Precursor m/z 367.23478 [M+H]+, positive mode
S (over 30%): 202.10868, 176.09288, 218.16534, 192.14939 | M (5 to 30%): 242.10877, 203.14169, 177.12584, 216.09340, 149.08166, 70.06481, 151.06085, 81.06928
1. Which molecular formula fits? C19H26N8
2. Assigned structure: Cc1nc(N2CCN(c3ncnc4ncn(C)c34)CC2)cc(C(C)(C)C)n1
3. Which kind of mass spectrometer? Orbitrap ID-X
4. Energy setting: NCE 60%
